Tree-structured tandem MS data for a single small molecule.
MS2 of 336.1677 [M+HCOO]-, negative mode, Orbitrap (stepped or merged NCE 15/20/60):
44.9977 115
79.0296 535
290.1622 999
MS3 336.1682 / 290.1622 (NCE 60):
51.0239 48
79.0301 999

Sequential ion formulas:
C15H22N5O4-, minus CH2O2 gives C14H20N5O2-
FORMULA: C14H21N5O2
SMILES: CN(C)C(=O)CN1CCC(NC(=O)c2ccnnc2)CC1
